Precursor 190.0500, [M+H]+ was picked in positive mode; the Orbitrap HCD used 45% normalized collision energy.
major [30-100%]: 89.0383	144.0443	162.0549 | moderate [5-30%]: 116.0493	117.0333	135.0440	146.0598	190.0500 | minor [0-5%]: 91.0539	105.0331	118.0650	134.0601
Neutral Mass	189.0426
Precursor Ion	C10H8NO3+
Formula	C10H7NO3
Smiles	O=C(O)c1cc2ccccc2c(=O)[nH]1
